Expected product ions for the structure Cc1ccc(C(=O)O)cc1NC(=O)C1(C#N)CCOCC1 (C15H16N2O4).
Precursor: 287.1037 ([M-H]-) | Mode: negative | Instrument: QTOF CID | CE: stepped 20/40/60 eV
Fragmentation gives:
108.045(9%) [C6H6NO-] 110.061(18%) [C6H8NO-] 132.046(25%) [C8H6NO-] 176.035(100%) [C9H6NO3-] 287.103(10%) [C15H15N2O4-]
